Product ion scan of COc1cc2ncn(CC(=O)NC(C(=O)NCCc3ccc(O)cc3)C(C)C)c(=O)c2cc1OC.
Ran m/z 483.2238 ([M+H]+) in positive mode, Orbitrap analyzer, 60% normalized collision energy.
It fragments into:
(121.065, 7)
(189.066, 76)
(190.050, 9)
(192.065, 2)
(207.077, 12)
(219.077, 100)
(237.087, 2)
(247.071, 11)
(318.144, 3)
